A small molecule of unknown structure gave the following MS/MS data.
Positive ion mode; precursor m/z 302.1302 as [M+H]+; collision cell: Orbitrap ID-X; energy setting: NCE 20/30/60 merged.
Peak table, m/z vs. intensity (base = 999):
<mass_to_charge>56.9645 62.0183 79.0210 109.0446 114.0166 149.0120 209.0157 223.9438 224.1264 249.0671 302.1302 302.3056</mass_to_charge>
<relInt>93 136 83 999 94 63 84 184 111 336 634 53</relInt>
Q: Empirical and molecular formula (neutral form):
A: C16H16FN3O2
Q: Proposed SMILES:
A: O=C(c1ccc(=O)n(Cc2cccc(F)c2)n1)N1CCCC1
